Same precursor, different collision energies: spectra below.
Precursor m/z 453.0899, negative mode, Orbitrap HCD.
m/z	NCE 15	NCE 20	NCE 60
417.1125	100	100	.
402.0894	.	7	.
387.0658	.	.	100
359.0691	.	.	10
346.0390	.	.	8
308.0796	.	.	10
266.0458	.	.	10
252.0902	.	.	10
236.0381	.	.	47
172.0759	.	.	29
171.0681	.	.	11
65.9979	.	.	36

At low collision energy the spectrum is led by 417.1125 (C20H21N2O6S-); at high energy, 387.0658 (C18H15N2O6S-) takes over.
What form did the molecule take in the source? [M+Cl]-
Suggest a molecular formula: C20H22N2O6S
Report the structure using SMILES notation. c1(OC)c(OC)cc(NS(=O)(=O)c2ccc(-c3c(C)noc3C)cc2)cc1OC
What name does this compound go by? 4-(3,5-DIMETHYL-1,2-OXAZOL-4-YL)-N-(3,4,5-TRIMETHOXYPHENYL)BENZENE-1-SULFONAMIDE
